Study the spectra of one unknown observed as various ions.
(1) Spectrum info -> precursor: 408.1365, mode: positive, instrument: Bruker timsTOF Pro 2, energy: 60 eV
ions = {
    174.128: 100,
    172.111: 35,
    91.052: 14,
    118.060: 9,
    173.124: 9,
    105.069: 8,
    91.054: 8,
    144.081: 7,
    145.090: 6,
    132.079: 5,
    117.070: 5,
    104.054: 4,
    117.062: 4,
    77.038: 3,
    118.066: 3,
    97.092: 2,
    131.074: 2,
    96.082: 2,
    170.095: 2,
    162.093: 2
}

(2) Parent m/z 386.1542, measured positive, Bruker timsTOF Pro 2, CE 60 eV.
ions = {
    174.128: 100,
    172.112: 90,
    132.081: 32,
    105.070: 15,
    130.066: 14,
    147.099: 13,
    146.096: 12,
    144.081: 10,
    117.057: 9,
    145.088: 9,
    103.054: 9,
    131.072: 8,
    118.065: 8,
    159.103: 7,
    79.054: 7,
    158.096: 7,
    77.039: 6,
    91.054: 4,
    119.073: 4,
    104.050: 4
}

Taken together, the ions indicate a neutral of 385.1473 from 408.1365 as [M+Na]+, 385.1469 from 386.1542 as [M+H]+.
FORMULA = C20H23N3O3S
FRAGMENTS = from the [M+H]+ precursor, 174.128 C12H16N+; 172.112 C12H14N+; 132.081 C9H10N+; 130.066 C9H8N+; 105.070 C8H9+
SMILES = CC(NS(=O)(=O)Cc1noc2ccccc12)c1cccc(N2CCCC2)c1
